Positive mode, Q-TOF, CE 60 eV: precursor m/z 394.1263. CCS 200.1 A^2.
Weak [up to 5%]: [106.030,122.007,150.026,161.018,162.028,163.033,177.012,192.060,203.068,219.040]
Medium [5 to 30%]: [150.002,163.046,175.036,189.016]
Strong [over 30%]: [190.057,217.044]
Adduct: [M+H]+
Neutral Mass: 393.1181
Precursor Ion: C18H24N3O3S2+
Fragments: 217.044 C11H9N2OS+, 190.057 C10H10N2S+, 177.012 C8H5N2OS+, 163.046 C9H9NS+, 161.018 C8H5N2S+, 150.002 C7H4NOS+
Formula: C18H23N3O3S2
Rdbe: 9
Groups: amide; sulfonamide; benzene ring; pyrrolidine; thiazole
Smiles: CCCS(=O)(=O)N1CCCC1C(=O)Nc1ccc2nc(C3CC3)sc2c1
